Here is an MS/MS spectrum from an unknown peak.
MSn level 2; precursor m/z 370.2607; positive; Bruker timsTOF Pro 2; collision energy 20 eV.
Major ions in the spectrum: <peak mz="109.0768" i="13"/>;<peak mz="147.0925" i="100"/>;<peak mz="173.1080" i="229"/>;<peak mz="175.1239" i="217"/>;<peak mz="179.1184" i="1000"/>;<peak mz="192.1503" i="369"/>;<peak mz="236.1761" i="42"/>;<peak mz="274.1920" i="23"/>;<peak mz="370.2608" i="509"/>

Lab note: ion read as [M+H]+, so M = 370.2607 - 1.0073 = 369.2534 Da.
Searched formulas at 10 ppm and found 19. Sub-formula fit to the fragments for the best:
C21H31N5O +1.5 ppm, 100%
C18H32FN5O2 -1.6 ppm, 87%
C19H36N3O2P -3.0 ppm, 87%
Best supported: C21H31N5O, mass error +1.5 ppm, RDBE 9.
The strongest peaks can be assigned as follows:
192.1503 C11H18N3+, loss of C10H14N2O
179.1184 C10H15N2O+, loss of C11H17N3
175.1239 C11H15N2+, loss of C10H17N3O
173.1080 C11H13N2+, loss of C10H19N3O
147.0925 C9H11N2+, loss of C12H21N3O
Fragment-to-structure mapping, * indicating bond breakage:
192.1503 *NC1CCN(Cc2ccncc2)CC1
179.1184 *C1CCCOC1c1cnn(CC)c1
175.1239 *C1CCN(Cc2ccncc2)CC1
173.1080 *C1CCN(Cc2ccncc2)CC1
Conclusion: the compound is c1cc(CN2CCC(NC3CCCOC3c3cnn(CC)c3)CC2)ccn1, formula C21H31N5O.
